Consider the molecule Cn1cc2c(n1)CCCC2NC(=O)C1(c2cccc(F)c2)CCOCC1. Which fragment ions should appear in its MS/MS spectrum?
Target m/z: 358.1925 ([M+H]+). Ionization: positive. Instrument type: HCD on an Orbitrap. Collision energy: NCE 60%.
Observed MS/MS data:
135.0917:100[C8H11N2+] 94.0650:14[C6H8N+] 149.0761:5[C10H10F+] 108.0807:5[C7H10N+] 109.0448:4[C7H6F+] 120.0682:3[C7H8N2+] 67.0541:3[C5H7+]
